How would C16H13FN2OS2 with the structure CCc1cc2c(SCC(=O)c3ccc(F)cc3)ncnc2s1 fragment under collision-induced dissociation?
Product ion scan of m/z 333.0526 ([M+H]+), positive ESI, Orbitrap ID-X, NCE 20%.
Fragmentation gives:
**s, 30-100%** 333.0526
**m, 5-30%** 123.0236
